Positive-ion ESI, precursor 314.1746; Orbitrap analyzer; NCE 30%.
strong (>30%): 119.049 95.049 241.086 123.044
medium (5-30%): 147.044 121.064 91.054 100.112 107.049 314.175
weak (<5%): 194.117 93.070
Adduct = [M+H]+
Formula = C19H23NO3
Groups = amide; benzene ring
Smiles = CCN(CC)C(=O)c1ccccc1OCCOc1ccccc1
